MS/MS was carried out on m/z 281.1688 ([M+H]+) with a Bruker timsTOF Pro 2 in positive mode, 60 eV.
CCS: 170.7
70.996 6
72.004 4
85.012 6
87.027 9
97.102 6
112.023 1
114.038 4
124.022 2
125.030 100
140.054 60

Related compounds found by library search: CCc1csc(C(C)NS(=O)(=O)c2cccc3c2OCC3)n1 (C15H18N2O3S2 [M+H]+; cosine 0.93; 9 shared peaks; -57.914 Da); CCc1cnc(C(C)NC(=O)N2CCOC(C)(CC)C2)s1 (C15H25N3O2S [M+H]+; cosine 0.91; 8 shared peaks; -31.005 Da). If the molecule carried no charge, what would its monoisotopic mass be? 280.1609. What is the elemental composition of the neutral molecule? C15H24N2OS. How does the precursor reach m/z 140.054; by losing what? C8H15NO. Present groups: amide, thiazole. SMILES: CCc1csc(C(C)NC(=O)C2CCC(C)CC2)n1.
